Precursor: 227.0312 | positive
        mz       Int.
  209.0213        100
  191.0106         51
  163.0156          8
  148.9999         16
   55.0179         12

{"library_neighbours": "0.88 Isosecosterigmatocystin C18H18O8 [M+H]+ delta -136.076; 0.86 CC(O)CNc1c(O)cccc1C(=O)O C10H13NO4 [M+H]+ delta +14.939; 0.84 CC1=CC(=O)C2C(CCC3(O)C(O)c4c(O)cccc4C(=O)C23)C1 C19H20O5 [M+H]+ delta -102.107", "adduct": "[M+H]+", "candidate_formulas": "C11H5F3O2 (-1.1 ppm), C6H11O7P (-1.4 ppm), C7H11ClO6 (-2.2 ppm), C7H12FO3PS (+4.6 ppm); 9 CHNOPSFCl formulas within 5 ppm", "formula": "C6H11O7P", "fragments": "209.0213 C6H10O6P+, 191.0106 C6H8O5P+, 148.9999 C4H6O4P+", "neutral_losses": "H2O (water) to 209.0213; H4O2 (two waters) to 191.0106", "rdbe": "2", "smiles": "O=C(O)CCC(CP(=O)(O)O)C(=O)O", "instrument": "Orbitrap ID-X", "collision_energy": "20% (normalized)"}
